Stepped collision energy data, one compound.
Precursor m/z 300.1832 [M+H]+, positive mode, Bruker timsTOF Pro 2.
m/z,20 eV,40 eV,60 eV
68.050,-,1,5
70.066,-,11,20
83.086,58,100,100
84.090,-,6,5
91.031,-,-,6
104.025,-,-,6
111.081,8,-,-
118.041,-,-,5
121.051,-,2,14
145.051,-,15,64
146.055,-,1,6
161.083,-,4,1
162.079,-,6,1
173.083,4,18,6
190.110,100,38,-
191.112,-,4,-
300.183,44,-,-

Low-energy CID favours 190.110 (C9H12N5+), whereas high-energy CID favours 83.086 (C6H11+).
Q: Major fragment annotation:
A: 190.110 C9H12N5+; 173.083 C9H9N4+; 145.051 C7H5N4+; 121.051 C5H5N4+; 83.086 C6H11+; 70.066 C4H8N+
Q: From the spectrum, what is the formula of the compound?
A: C16H21N5O
Q: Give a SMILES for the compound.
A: C1(C(=O)N2CCC(Nc3cnc(C#N)cn3)C2)CCCCC1
